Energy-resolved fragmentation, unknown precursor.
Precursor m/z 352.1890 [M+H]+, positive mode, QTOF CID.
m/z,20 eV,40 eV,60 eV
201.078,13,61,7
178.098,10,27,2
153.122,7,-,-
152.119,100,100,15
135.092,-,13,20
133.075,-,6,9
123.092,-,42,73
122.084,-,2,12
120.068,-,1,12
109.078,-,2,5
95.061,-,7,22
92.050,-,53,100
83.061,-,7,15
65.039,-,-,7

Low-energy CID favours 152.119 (C8H14N3+), whereas high-energy CID favours 92.050 (C6H6N+).
Q: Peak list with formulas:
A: 201.078 C10H9N4O+, 178.098 C9H12N3O+, 152.119 C8H14N3+, 135.092 C8H11N2+, 123.092 C7H11N2+, 122.084 C7H10N2+, 120.068 C7H8N2+, 95.061 C5H7N2+
Q: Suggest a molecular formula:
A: C18H21N7O
Q: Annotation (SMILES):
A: Cn1ccnc1C1CCN(C(=O)Nc2ccn(Cc3ccncc3)n2)C1
